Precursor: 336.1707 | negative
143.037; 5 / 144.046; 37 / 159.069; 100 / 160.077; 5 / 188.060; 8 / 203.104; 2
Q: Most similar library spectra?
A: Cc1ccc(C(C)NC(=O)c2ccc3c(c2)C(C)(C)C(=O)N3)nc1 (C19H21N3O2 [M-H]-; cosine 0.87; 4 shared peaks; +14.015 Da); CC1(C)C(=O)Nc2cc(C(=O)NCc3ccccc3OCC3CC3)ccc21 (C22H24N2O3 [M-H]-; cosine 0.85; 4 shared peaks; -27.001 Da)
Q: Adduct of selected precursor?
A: [M-H]-
Q: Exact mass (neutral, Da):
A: 337.1790
Q: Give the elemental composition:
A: C20H23N3O2
Q: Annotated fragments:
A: 188.060 C10H8N2O2-; 160.077 C10H10NO-; 159.069 C10H9NO-; 144.046 C9H6NO-; 143.037 C9H5NO-
Q: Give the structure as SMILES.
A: Cc1ccc(C(C)(C)NC(=O)c2ccc3c(c2)C(C)(C)C(=O)N3)cn1
Q: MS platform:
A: Bruker timsTOF Pro 2
Q: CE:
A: 60 eV
Q: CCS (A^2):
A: 210.6
